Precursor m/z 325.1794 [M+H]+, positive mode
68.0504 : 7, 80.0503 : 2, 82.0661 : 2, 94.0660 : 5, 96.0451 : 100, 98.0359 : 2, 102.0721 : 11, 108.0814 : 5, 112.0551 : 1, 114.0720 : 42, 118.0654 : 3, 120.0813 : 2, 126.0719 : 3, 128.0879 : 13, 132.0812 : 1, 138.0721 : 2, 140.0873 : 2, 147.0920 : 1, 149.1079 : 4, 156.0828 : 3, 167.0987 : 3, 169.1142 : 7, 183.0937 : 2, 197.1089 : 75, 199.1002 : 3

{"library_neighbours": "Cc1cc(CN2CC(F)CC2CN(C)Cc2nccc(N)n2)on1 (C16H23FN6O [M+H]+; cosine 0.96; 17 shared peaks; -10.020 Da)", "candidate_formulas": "C14H21FN6O2 (+3.5 ppm), C11H25FN6O2S (-6.9 ppm), C13H25FN2O6 (+7.6 ppm), C22H22F2 (+9.8 ppm); 35 CHNOPSFCl formulas within 10 ppm", "formula": "C14H21FN6O2", "fragments": "197.1089 C10H14FN2O+, 169.1142 C9H14FN2+, 156.0828 C8H11FNO+, 149.1079 C9H13N2+, 128.0879 C7H11FN+, 114.0720 C6H9FN+, 102.0721 C5H9FN+, 68.0504 C4H6N+", "smiles": "Cc1cc(CN2CC(F)CC2CN(C)Cc2nc(=O)[nH][nH]2)on1", "instrument": "Bruker timsTOF Pro 2", "collision_energy": "40 eV", "ccs": "171.3"}
